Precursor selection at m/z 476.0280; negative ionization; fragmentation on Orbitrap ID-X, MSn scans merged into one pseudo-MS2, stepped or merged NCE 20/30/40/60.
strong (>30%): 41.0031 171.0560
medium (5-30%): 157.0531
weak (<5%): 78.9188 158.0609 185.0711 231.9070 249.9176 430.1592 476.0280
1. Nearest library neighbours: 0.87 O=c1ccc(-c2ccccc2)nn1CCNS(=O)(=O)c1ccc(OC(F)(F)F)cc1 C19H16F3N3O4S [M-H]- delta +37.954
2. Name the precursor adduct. [M-H]-
3. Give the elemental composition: C20H20BrN3O4S
4. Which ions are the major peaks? 249.9176 C6H5BrNO3S-; 185.0711 C11H9N2O-; 171.0560 C10H7N2O-; 78.9188 Br-
5. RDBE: 12
6. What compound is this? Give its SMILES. CCOc1ccc(Br)cc1S(=O)(=O)NCCn1nc(-c2ccccc2)ccc1=O
